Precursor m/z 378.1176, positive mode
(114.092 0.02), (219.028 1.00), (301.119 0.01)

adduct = [M+H]+
formula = C19H20FNO4S
precursor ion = C19H21FNO4S+
fragments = 219.028 C12H8FOS+
smiles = O=C(c1cc(-c2ccc(F)cc2)c(C)s1)N(CC(=O)O)C1CCOCC1
name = 2-{1-[4-(4-fluorophenyl)-5-methylthiophen-2-yl]-N-(oxan-4-yl)formamido}acetic acid
instrument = Bruker timsTOF Pro 2
collision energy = 20 eV
ccs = 273.7
